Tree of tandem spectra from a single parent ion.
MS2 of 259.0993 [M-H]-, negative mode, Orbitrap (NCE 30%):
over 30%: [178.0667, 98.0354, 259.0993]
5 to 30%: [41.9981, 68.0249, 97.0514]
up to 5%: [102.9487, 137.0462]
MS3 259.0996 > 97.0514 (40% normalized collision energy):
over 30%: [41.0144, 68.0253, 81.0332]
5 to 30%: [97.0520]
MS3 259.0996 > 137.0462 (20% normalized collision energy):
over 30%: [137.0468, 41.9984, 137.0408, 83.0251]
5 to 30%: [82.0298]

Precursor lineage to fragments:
C13H12FN4O- -(C10H7FO)-> C3H5N4-
C13H12FN4O- -(C8H7F)-> C5H5N4O-
- Formula: C13H13FN4O
- Suggested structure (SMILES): O=C(NCc1ncn[nH]1)C1CC1c1ccc(F)cc1
